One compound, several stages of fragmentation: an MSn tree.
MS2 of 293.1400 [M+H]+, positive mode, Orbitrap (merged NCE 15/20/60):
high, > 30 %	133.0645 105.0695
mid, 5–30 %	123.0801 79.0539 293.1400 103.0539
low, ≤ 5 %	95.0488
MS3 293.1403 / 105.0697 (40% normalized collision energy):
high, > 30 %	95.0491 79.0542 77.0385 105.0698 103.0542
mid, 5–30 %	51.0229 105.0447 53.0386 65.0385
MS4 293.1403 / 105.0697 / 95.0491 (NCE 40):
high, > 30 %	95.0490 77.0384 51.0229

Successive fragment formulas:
C17H17N4O+, minus C9H8N4O gives C8H9+
formula: C17H16N4O
smiles: Cc1cc(C)cc(C(=O)Nc2ccccc2-c2ncn[nH]2)c1
